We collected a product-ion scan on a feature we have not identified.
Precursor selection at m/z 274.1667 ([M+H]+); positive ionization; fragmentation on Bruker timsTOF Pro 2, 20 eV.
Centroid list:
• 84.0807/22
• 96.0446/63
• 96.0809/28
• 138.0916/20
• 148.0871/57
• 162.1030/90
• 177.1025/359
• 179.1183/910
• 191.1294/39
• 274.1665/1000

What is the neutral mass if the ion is [M+H]+? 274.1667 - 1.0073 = 273.1594 Da.
Within 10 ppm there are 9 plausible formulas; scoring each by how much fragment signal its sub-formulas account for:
C14H19N5O +1.7 ppm, 100%
C11H20FN5O2 -2.5 ppm, 66%
C12H24N3O2P -4.4 ppm, 68%
Assigned: C14H19N5O; ppm error +1.7; rings + double bonds 8.
Key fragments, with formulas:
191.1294 C10H15N4+, loss of C4H5NO
179.1183 C10H15N2O+, loss of C4H5N3
177.1025 C10H13N2O+, loss of C4H7N3
162.1030 C9H12N3+, loss of C5H8N2O
148.0871 C8H10N3+, loss of C6H10N2O
96.0446 C5H6NO+, loss of C9H14N4
Likely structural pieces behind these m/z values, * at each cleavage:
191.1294 *CN1CCC(Nc2cccnn2)CC1
179.1183 *C1CCN(Cc2cc(C)no2)CC1
177.1025 *C1CCN(Cc2cc(C)no2)CC1
162.1030 *CCC(CC*)Nc1cccnn1
Spectrum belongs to N-{1-[(3-methyl-1,2-oxazol-5-yl)methyl]piperidin-4-yl}pyridazin-3-amine (C14H19N5O); structure given as c1ccc(NC2CCN(Cc3cc(C)no3)CC2)nn1.
